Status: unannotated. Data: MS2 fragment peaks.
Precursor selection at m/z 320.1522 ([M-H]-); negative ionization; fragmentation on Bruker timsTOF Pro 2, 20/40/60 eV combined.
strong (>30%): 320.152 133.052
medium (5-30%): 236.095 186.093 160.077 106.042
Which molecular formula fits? C18H19N5O
Structural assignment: Cc1cc(C#N)nc(NC(C)c2ccc(NC(=O)C3CC3)cc2)n1
